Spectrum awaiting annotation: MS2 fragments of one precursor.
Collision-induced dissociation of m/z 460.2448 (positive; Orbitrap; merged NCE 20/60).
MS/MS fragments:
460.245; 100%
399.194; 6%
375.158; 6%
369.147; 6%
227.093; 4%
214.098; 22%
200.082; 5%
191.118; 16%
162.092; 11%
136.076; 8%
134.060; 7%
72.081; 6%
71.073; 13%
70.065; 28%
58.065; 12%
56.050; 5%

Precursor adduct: [M+H]+. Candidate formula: C25H29N7O2. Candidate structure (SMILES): C1(=O)c2ccccc2N(C)c2nc(Nc3ccc(N4CCN(C)CC4)cc3OC)ncc2N1C. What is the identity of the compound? ERK5-IN-1.
